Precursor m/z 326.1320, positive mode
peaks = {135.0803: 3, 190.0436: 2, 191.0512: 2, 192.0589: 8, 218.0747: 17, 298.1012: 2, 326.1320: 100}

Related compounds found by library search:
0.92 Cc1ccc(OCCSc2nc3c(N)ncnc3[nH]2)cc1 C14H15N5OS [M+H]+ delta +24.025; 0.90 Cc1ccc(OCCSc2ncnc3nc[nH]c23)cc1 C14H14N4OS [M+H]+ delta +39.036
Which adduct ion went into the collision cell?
[M+H]+
Which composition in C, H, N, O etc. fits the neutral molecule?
C18H19N3OS
Annotate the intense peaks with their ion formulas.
218.0747 C11H12N3S+; 192.0589 C9H10N3S+; 135.0803 C9H11O+
What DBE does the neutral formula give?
11
Key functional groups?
thioether, benzene ring
Structure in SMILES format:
c1(C)nnc(SCCOc2ccccc2C)n1-c1ccccc1
Instrument:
Orbitrap ID-X
Energy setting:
20% (normalized)
